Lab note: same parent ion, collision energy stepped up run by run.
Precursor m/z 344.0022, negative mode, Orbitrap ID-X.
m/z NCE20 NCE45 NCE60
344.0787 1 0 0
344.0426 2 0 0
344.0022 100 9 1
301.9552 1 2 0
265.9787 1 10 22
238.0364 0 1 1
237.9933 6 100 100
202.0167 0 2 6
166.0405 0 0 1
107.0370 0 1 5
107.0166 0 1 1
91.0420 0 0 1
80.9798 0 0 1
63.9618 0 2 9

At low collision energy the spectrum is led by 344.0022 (C13H12Cl2N3O2S-); at high energy, 237.9933 (C10H6Cl2N3-) takes over.
What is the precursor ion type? [M-H]-
Peak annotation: 237.9933 C10H6Cl2N3-
Elemental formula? C13H13Cl2N3O2S
Inferred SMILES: CC(C)S(=O)(=O)c1ccccc1Nc1nc(Cl)ncc1Cl
